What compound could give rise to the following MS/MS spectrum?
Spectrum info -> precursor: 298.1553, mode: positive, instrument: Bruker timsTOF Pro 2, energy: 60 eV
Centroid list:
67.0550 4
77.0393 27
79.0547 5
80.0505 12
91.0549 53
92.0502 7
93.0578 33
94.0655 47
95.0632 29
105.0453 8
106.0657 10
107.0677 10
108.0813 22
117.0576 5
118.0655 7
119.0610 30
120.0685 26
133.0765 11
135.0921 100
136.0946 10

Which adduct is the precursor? [M+H]+. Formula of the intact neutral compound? C17H19N3O2. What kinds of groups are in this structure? amide, benzene ring, pyrazole. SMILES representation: c1ccc2c(c1)CC(C(=O)NC1CCCc3c1cnn3C)O2.
